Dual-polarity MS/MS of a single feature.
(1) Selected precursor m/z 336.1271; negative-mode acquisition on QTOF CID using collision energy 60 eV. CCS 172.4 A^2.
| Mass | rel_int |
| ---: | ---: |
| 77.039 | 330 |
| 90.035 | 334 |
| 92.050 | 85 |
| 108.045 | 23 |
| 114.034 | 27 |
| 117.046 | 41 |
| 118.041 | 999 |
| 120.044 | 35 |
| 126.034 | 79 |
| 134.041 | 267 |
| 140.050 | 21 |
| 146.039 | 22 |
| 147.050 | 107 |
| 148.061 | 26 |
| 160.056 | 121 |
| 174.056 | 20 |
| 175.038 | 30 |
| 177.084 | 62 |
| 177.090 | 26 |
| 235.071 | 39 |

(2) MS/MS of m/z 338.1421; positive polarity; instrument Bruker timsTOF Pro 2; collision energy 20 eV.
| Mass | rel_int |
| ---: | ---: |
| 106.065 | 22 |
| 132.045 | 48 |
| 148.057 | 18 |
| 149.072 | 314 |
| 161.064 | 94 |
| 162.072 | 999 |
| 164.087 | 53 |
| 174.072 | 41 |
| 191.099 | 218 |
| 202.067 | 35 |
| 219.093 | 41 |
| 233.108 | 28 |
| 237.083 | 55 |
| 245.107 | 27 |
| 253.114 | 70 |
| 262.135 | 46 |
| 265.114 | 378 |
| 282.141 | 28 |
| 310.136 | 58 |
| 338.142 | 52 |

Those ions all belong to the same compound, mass 337.1344 from 336.1271 as [M-H]-; 337.1348 from 338.1421 as [M+H]+.
Question: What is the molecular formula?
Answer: C18H16FN5O
Question: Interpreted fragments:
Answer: from the [M+H]+ precursor, 219.093 C12H12FN2O+, 191.099 C11H12FN2+, 164.087 C10H11FN+, 162.072 C10H9FN+, 161.064 C10H8FN+
Question: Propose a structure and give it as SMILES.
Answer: O=C(Cn1nnc2ccccc21)NCCc1c[nH]c2ccc(F)cc12
